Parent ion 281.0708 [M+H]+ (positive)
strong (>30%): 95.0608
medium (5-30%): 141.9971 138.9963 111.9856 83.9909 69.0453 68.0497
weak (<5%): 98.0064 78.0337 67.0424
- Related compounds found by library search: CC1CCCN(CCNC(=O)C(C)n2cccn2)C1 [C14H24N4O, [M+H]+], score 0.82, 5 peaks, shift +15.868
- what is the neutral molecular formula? C11H12N4O3S
- Write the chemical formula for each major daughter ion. 138.9963 C5H3N2OS+; 111.9856 C4H2NOS+; 95.0608 C5H7N2+; 69.0453 C3H5N2+; 68.0497 C4H6N+
- Proposed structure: CC(C(=O)NCc1nc(C(=O)O)cs1)n1cccn1
- Instrument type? Bruker timsTOF Pro 2
- Collision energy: 60 eV
- Collision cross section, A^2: 154.1
